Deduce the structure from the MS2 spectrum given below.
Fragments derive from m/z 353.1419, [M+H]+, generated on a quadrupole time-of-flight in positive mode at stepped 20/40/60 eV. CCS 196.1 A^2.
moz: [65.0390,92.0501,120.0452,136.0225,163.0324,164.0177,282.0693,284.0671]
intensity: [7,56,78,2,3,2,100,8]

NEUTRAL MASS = 352.1358
FRAGMENTS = 282.0693 C15H12N3OS+; 120.0452 C7H6NO+; 92.0501 C6H6N+
FORMULA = C19H20N4OS
GROUPS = amide, tertiary amine, benzene ring, pyridine, thiazole
SMILES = Cc1cnccc1C(=O)Nc1nc2ccc(CN(C)C3CC3)cc2s1
